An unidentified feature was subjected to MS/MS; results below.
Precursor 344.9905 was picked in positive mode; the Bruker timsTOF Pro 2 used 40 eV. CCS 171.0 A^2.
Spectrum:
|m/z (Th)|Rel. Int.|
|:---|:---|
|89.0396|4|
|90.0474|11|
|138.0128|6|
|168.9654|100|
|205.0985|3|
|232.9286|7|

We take [M+H]+, so the intact neutral weighs 344.9905 - 1.0073 = 343.9832 Da.
Elemental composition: C12H13BrN2O3S, +0.6 ppm, RDBE 7.
Main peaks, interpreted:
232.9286 C7H6BrO2S+, loss of C5H8N2O
168.9654 C7H6Br+, loss of C5H8N2O3S
138.0128 C7H6OS+, loss of C5H8BrN2O2
90.0474 C7H6+, loss of C5H8BrN2O3S
89.0396 C7H5+, loss of C5H9BrN2O3S
Correct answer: C#CCNC(=O)CNS(=O)(=O)c1ccc(Br)cc1C with formula C12H13BrN2O3S
